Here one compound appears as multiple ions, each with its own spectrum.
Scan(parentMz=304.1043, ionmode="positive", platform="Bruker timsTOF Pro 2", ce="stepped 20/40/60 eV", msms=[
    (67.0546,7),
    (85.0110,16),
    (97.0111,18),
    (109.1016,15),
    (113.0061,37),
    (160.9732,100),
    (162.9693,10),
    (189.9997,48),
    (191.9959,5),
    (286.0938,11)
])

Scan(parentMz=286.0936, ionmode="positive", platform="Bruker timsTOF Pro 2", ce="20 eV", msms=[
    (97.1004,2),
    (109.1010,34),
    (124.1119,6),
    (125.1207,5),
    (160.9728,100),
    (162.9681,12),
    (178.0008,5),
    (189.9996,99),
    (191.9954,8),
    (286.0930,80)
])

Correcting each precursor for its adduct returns 303.0970 from 304.1043 as [M+H]+; 303.0969 from 286.0936 as [M+H-H2O]+.
1. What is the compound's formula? C13H21NO3S2
2. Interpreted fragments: from the [M+H-H2O]+ precursor, 189.9996 C6H8NO2S2+; 160.9728 C5H5O2S2+; 125.1207 C8H15N+; 124.1119 C8H14N+; 109.1010 C8H13+
3. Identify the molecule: N-{[1-(hydroxymethyl)cyclohexyl]methyl}-5-methylthiophene-2-sulfonamide
4. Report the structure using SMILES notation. N(CC1(CO)CCCCC1)S(=O)(=O)c1ccc(C)s1
